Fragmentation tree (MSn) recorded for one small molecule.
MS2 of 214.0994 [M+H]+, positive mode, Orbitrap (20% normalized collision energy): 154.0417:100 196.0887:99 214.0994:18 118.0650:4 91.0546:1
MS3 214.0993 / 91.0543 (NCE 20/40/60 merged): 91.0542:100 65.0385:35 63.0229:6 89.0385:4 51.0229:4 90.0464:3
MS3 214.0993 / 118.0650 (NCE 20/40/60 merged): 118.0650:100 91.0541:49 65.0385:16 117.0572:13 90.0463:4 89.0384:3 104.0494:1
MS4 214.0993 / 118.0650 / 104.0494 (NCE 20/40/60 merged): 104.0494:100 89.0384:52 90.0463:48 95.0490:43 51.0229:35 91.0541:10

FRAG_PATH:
C11H17ClNO+, minus C4H10ClNO gives C7H7+
C11H17ClNO+, minus C3H9ClO gives C8H8N+, minus CH2 gives C7H6N+
Question: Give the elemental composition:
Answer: C11H16ClNO
Question: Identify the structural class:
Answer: Halobenzenes
Question: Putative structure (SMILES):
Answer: CC(C)NCC(O)c1ccccc1Cl
Question: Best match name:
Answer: Clorprenaline
